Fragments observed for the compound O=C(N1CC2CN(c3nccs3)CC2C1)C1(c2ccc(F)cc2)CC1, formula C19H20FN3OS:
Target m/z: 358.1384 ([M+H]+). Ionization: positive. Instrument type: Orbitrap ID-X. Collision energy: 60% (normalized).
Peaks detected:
109.044	36
115.054	225
133.044	80
135.060	999
